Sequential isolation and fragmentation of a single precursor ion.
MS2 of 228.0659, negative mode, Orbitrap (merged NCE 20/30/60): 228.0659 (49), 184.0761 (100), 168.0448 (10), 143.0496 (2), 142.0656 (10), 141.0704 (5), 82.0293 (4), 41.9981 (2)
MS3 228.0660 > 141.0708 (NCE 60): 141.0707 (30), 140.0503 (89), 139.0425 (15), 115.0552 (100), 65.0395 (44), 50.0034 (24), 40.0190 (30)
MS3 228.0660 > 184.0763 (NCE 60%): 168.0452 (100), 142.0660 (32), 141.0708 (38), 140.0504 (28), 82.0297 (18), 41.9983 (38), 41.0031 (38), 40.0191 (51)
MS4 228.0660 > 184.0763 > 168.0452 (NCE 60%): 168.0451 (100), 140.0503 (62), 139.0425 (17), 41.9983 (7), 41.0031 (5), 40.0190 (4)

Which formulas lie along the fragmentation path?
C13H10NO3- -(CO2)-> C12H10NO- -(CH4)-> C11H6NO-
1. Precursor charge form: [M-H]-
2. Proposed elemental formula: C13H11NO3
3. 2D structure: Cc1[nH]c(=O)c(C(=O)O)cc1-c1ccccc1
